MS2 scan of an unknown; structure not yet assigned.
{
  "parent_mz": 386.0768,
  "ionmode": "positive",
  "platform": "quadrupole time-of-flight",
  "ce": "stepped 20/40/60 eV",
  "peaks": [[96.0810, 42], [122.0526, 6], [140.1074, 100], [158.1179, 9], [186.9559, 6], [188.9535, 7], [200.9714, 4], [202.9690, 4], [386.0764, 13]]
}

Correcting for [M+H]+, the parent compound comes out at 386.0768 - 1.0073 = 385.0695 Da.
The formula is C17H21BrFNO3 (+1.7 ppm, RDBE 7).
Assigned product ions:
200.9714 C8H7BrF+, loss of C9H15NO3
186.9559 C7H5BrF+, loss of C10H17NO3
158.1179 C8H16NO2+, loss of C9H6BrFO
140.1074 C8H14NO+, loss of C9H8BrFO2
122.0526 C8H7F+, loss of C9H15BrNO3
96.0810 C6H10N+, loss of C11H12BrFO3
We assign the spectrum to 3-{1-[3-(4-bromo-2-fluorophenyl)propanoyl]piperidin-3-yl}propanoic acid, formula C17H21BrFNO3, SMILES O=C(O)CCC1CCCN(C(=O)CCc2ccc(Br)cc2F)C1.
